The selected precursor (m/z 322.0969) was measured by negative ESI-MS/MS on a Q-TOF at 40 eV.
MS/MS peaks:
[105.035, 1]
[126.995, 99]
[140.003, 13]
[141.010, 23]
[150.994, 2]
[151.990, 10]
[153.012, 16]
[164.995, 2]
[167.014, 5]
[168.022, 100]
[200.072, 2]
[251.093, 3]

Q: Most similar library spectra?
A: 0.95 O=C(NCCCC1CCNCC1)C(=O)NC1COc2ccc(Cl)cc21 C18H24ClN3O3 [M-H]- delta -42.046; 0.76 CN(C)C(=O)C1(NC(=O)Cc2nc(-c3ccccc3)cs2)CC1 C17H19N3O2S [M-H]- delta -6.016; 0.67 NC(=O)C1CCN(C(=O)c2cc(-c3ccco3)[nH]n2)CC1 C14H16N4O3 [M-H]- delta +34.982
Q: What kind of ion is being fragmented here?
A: [M-H]-
Q: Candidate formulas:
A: C15H18ClN3O3 (+1.6 ppm), C12H19ClFN3O4 (-2.0 ppm), C10H19Cl2N7O (+4.2 ppm), C8H15ClFN9O2 (+6.3 ppm); 56 CHNOPSFCl formulas within 10 ppm
Q: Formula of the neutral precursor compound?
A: C15H18ClN3O3
Q: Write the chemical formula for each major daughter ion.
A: 168.022 C8H7ClNO-, 153.012 C8H6ClO-, 151.990 C7H3ClNO-, 126.995 C6H4ClO-
Q: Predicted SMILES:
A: NC1CC(CNC(=O)C(=O)NC2COc3ccc(Cl)cc32)C1
